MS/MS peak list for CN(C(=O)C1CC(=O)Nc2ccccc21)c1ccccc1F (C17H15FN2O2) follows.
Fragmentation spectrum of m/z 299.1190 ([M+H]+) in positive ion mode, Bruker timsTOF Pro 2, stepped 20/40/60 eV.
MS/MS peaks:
| m/z | Intensität | Zuordnung |
| ---: | ---: | ---: |
| 91.0550 | 3 |  |
| 101.0392 | 6 |  |
| 111.0489 | 7 | C6H6FN+ |
| 118.0654 | 4 | C8H8N+ |
| 126.0721 | 15 | C7H9FN+ |
| 128.0503 | 74 |  |
| 146.0609 | 100 |  |
| 299.1206 | 5 | C17H16FN2O2+ |
Collision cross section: 163.7
